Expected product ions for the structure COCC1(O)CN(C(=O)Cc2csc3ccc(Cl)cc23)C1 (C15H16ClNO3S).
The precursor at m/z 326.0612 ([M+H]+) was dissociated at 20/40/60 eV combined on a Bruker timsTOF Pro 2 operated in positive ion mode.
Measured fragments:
68.050, Intensität 32 / 71.049, Intensität 230 / 86.060, Intensität 40 / 100.076, Intensität 113 / 102.046, Intensität 29 / 118.087, Intensität 916 / 144.066, Intensität 37 / 145.011, Intensität 55 / 146.019, Intensität 94 / 180.988, Intensität 999 / 326.062, Intensität 766
